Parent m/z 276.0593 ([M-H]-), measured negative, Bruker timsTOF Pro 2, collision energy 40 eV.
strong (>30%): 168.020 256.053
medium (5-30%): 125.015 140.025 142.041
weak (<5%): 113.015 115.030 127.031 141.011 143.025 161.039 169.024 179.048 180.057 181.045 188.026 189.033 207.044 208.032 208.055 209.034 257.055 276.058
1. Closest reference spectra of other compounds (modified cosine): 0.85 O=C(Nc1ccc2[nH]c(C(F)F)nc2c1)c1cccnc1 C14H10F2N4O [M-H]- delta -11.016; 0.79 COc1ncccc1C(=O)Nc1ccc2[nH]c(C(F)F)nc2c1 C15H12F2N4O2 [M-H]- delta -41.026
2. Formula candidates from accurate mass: C13H9F2N3O2 (+1.1 ppm), C10H10F3N3O3 (-3.1 ppm), C5H17Cl2N7S (+8.1 ppm), C7H14ClF2N3O4 (+9.0 ppm); 35 CHNOPSFCl formulas within 10 ppm
3. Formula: C13H9F2N3O2
4. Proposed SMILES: O=C(Nc1ccc2[nH]c(C(F)F)nc2c1)c1ccco1
